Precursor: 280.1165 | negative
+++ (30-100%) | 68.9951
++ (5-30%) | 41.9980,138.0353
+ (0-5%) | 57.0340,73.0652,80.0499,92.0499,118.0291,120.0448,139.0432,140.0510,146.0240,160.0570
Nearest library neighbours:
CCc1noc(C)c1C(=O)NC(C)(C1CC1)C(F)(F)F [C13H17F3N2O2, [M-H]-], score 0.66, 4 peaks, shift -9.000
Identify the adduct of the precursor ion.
[M-H]-
Possible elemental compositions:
C18H19NS (-0.2 ppm), C12H18F3NO3 (-0.4 ppm), C8H17F2N7S (+1.3 ppm), C15H20FNOS (-4.2 ppm); 7 CHNOPSFCl formulas within 5 ppm
What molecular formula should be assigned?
C12H18F3NO3
Precursor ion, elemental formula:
C12H17F3NO3-
Which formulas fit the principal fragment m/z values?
120.0448 C7H6NO-, 68.9951 CF3-, 41.9980 CNO-
What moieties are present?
ketone; carbamate; piperidine; trifluoromethyl
Structure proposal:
CC(C)(C)OC(=O)N1CCC(C(=O)C(F)(F)F)CC1
Instrument:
Orbitrap ID-X
Which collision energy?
60% (normalized)
